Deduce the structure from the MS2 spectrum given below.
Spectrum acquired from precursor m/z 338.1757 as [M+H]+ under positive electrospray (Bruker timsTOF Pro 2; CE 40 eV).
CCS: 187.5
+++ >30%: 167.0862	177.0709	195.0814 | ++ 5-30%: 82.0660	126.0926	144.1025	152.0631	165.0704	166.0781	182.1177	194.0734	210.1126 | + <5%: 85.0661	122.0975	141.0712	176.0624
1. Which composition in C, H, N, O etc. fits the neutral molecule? C21H23NO3
2. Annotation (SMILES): CC1CN(C(=O)C2CC2c2ccc3ccccc3c2)CC1CC(=O)O
